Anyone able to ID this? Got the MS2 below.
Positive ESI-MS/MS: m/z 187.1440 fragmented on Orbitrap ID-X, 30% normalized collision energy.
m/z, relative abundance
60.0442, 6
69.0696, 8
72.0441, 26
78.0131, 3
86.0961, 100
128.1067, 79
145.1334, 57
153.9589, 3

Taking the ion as [M+H]+, the neutral mass is 187.1440 - 1.0073 = 186.1367 Da.
Single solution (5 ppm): C9H18N2O2, -0.6 ppm, RDBE 2.
Candidate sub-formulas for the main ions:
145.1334 C7H17N2O+, loss of ketene (C2H2O)
128.1067 C7H14NO+, loss of C2H5NO
86.0961 C5H12N+, loss of C4H7NO2
72.0441 C3H6NO+, loss of C6H13NO
69.0696 C5H9+, loss of C4H10N2O2
60.0442 C2H6NO+, loss of C7H13NO
Solution: N-(5-acetamidopentyl)acetamide (C9H18N2O2), SMILES CC(=O)NCCCCCNC(C)=O.
What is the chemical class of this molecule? Carboxylic acids and derivatives / Carboxylic acid derivatives
